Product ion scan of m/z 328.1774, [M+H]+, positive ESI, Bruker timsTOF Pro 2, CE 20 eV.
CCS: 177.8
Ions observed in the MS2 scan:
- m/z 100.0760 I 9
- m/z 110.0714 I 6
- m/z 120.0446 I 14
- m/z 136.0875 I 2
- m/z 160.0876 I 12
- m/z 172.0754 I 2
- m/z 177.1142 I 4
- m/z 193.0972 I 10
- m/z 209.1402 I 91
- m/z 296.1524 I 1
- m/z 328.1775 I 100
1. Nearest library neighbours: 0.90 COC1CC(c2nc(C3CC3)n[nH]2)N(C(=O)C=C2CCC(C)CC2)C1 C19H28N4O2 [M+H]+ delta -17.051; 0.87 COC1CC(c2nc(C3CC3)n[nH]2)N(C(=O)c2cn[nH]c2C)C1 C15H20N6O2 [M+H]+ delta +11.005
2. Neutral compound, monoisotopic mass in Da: 327.1695
3. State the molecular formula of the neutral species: C17H21N5O2
4. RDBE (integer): 10
5. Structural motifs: amide; methoxy; pyridine; pyrrolidine
6. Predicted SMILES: n1[nH]c(C2CC(OC)CN2C(=O)Cc2cccnc2)nc1C1CC1
